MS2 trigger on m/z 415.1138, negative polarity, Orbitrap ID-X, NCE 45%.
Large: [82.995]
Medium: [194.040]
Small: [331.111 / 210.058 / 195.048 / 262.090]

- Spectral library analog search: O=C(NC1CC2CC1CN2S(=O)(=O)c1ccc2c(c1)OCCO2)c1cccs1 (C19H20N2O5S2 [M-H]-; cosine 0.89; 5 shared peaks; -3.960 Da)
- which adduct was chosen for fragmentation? [M-H]-
- Monoisotopic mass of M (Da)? 416.1228
- Formulas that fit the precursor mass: C11H22FN6O8P (-2.4 ppm), C19H26FO5PS (-2.8 ppm), C21H24N2O3S2 (-4.2 ppm); 109 CHNOPSFCl formulas within 5 ppm
- Determine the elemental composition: C21H24N2O3S2
- Detected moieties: amide, sulfonamide, benzene ring, piperidine, pyrrolidine, thiophene
- Which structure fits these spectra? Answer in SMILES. O=C(NC1CC2CC1CN2S(=O)(=O)c1ccc2c(c1)CCCC2)c1cccs1
